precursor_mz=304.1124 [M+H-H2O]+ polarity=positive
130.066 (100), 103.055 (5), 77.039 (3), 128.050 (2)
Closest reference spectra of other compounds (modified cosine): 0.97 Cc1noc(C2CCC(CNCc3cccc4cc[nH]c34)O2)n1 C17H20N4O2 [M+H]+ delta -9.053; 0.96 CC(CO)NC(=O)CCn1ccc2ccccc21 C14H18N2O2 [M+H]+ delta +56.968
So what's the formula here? C15H19N3O3S
MS2 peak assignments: 130.066 C9H8N+, 103.055 C8H7+, 77.039 C6H5+
Precursor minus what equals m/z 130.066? C6H10N2O2S
Notable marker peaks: 77.039 = phenyl
Structure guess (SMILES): CC(C)n1cnc(S(=O)(=O)Nc2ccccc2C=CCO)c1
Instrument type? Bruker timsTOF Pro 2
CE: 60 eV
CCS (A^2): 168.3
